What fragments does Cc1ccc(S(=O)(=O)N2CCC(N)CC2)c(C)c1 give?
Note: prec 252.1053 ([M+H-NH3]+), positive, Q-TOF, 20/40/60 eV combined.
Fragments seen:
Mass      Rel. Int. Annotation
-----------------------------
68.050    22        C4H6N+
77.039    347       C6H5+
79.055    260
82.065    110       C5H8N+
103.055   173       C8H7+
105.070   999       C8H9+
169.032   524       C8H9O2S+
171.026   25
198.059   144       C9H12NO2S+
252.106   113       C13H18NO2S+
CCS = 150.7
